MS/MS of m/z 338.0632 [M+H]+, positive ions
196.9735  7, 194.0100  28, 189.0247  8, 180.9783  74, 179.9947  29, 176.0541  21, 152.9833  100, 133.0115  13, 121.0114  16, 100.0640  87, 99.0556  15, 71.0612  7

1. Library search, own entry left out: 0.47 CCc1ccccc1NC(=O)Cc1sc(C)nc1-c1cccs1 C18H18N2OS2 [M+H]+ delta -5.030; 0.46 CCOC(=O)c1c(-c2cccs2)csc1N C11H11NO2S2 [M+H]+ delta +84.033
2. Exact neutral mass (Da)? 337.0555
3. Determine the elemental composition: C14H15N3O3S2
4. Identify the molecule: 4-[(2-methyl-5-phenyl-1,3-thiazol-4-yl)sulfonyl]piperazin-2-one
5. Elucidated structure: c1ccccc1-c1sc(C)nc1S(=O)(=O)N1CCNC(=O)C1
6. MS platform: Bruker timsTOF Pro 2
7. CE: 40 eV
8. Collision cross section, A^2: 166.6
